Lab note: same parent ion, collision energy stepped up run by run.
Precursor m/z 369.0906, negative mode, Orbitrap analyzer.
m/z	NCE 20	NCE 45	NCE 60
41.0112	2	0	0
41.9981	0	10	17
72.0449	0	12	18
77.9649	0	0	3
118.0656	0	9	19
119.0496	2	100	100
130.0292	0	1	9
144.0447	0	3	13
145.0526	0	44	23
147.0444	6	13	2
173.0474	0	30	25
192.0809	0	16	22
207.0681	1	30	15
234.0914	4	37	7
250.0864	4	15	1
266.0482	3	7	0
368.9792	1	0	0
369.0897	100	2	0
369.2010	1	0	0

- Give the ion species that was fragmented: [M-H]-
- Note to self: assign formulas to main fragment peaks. 234.0914 C16H12NO-; 192.0809 C14H10N-; 145.0526 C9H7NO-; 144.0447 C9H6NO-; 118.0656 C8H8N-; 72.0449 C3H6NO-; 41.9981 CNO-
- Formula: C19H18N2O4S
- SMILES: CCC(=O)NS(=O)(=O)c1ccc(-c2c(-c3ccccc3)noc2C)cc1
- Identify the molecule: Parecoxib
